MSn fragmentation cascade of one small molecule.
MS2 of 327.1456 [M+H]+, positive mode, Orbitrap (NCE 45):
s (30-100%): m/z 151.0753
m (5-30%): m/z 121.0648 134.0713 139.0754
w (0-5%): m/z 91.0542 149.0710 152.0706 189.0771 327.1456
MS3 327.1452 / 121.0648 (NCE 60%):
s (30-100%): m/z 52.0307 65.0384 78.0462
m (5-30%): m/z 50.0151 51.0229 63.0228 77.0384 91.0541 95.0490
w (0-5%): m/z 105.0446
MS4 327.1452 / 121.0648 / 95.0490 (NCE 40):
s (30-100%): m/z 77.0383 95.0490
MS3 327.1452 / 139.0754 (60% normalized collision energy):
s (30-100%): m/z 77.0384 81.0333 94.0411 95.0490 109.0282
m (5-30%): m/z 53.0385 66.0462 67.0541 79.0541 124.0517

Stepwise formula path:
C17H19N4O3+, minus C9H10N4O2 gives C8H9O+, minus C2H2 gives C6H7O+
C17H19N4O3+, minus C9H8N4O gives C8H11O2+
Q: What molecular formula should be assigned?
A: C17H18N4O3
Q: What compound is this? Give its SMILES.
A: COc1ccc(CNC(=O)c2ccc3nc(C)cn3n2)c(OC)c1
